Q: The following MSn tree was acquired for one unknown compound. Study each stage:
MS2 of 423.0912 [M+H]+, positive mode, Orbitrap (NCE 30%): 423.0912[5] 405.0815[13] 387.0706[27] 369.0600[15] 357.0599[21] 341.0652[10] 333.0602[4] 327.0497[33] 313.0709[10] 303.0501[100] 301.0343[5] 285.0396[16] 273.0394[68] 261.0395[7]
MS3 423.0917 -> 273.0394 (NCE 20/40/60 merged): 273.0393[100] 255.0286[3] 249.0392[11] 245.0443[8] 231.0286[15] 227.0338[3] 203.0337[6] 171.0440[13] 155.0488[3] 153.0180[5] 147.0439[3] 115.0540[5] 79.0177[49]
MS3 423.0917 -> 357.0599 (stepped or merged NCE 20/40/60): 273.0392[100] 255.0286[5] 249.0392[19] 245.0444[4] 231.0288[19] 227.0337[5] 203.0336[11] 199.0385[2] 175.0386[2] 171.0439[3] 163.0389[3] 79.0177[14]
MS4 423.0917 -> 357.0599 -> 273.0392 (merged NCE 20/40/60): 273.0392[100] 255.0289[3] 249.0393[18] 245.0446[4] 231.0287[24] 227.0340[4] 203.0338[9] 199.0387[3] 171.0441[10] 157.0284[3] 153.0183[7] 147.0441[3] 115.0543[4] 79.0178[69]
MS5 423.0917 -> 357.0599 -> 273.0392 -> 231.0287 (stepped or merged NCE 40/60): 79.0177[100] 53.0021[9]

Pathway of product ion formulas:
C19H19O11+ -(C5H10O5)-> C14H9O6+
C19H19O11+ -(CH6O3)-> C18H13O8+ -(C4H4O2)-> C14H9O6+ -(C2H2O)-> C12H7O5+
1. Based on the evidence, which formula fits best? C19H18O11
2. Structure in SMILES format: O=c1c2cc(O)c(O)cc2oc2c(C3OC(CO)C(O)C(O)C3O)c(O)cc(O)c12
3. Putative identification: Isomangiferin
